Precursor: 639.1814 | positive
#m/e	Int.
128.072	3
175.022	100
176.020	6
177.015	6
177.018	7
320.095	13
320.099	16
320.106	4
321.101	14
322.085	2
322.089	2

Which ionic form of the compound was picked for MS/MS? [2M+H]+
Molecular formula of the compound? C16H17NO4S
Annotate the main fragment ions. 320.095 C16H18NO4S+; 175.022 C10H7OS+
What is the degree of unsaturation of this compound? 9
Canonical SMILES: Cc1c(C(=O)N2CCOC(CC(=O)O)C2)sc2ccccc12
Instrument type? Bruker timsTOF Pro 2
CE: 40 eV
CCS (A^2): 238.6
